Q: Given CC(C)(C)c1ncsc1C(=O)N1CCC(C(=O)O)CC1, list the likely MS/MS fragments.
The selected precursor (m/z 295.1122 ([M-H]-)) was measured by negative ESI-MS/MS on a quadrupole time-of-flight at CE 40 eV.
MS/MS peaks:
Product m/z | int
--- | ---
113.044 | 100
140.054 | 16
98.020 | 7
